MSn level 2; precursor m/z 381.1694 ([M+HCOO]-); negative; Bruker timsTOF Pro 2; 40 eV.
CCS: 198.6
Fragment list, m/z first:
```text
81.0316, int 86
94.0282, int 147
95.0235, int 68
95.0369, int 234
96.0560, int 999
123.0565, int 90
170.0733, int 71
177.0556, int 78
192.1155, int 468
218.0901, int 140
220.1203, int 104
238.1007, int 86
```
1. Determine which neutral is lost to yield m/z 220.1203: C6H8FNO3
2. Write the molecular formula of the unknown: C15H21FN6O2
3. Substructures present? tertiary amine, urea, pyrrolidine, pyrazole
4. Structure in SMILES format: Cc1cc(CN2CC(F)CC2CNC(=O)Nc2cnn(C)c2)on1
